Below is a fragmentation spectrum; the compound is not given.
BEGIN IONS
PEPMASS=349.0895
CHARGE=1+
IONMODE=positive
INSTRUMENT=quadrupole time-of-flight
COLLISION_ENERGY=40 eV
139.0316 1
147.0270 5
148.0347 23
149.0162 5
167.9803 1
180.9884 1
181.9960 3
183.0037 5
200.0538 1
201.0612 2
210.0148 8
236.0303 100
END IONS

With [M+H]+ as the ion type, we get M = 349.0895 - 1.0073 = 348.0822.
Accurate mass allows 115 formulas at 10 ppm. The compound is C16H17ClN4OS (+3.1 ppm, 10 rings plus double bonds).
The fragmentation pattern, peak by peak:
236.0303 C12H11ClNS+, loss of C4H7N3O
210.0148 C10H9ClNS+, loss of C6H9N3O
Putative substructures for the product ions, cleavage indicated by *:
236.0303 *C(C)c1nc(-c2ccc(Cl)cc2)c(C)s1
210.0148 *c1nc(-c2ccc(Cl)cc2)c(C)s1
Assigned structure Cc1nc(CNC(C)c2nc(-c3ccc(Cl)cc3)c(C)s2)no1; molecular formula C16H17ClN4OS.
